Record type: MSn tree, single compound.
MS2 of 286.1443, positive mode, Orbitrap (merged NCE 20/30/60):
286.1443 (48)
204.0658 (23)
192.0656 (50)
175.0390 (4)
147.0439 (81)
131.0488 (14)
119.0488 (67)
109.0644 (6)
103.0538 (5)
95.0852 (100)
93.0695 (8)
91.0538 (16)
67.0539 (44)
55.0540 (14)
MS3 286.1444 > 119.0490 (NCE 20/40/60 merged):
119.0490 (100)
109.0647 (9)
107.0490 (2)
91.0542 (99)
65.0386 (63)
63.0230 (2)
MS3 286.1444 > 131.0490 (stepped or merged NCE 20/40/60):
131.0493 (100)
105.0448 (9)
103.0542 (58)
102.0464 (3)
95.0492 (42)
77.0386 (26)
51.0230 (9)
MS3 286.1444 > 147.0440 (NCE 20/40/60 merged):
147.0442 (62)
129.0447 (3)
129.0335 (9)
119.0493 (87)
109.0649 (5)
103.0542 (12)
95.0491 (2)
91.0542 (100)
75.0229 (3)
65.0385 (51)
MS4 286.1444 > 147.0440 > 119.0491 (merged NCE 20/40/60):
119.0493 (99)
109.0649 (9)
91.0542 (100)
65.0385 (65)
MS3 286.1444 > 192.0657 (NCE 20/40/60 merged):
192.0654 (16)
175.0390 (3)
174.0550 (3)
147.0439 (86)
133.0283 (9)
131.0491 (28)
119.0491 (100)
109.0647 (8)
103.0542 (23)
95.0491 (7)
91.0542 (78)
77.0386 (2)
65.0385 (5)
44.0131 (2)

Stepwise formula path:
C17H20NO3+ -(C9H13NO2)-> C8H7O+
C17H20NO3+ -(C8H13NO2)-> C9H7O+
C17H20NO3+ -(C8H13NO)-> C9H7O2+ -(CO)-> C8H7O+
C17H20NO3+ -(C7H10)-> C10H10NO3+
{"adduct": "[M+H-H2O]+", "formula": "C17H21NO4", "smiles": "c1cccc2c1CC(C(=O)NCC1(O)CCCCC1)OC2=O"}
